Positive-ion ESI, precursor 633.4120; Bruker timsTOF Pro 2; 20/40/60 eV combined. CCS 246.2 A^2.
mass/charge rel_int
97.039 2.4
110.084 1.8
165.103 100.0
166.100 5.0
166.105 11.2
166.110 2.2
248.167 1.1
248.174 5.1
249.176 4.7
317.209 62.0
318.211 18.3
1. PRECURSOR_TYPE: [2M+H]+
2. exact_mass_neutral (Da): 316.2012
3. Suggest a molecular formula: C16H24N6O
4. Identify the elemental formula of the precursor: C32H49N12O2+
5. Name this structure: 1-(3-tert-butyl-1-methyl-1H-pyrazole-4-carbonyl)-3-(1H-1,2,3-triazol-1-yl)piperidine
6. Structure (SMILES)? Cn1cc(C(=O)N2CCCC(n3ccnn3)C2)c(C(C)(C)C)n1
